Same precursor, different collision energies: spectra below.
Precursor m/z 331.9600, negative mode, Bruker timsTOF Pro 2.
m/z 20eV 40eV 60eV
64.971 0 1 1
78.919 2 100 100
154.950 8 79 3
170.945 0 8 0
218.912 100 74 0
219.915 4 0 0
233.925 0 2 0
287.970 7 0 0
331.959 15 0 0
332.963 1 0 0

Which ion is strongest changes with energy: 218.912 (C6H4BrO2S-) at the low end, 78.919 (Br-) at the high end.
Question: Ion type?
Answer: [M-H]-
Question: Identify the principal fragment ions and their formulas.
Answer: 218.912 C6H4BrO2S-; 154.950 C6H4Br-; 78.919 Br-
Question: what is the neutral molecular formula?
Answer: C11H12BrNO4S
Question: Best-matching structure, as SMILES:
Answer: N1(S(=O)(=O)c2ccc(C(=O)O)cc2Br)CCCC1
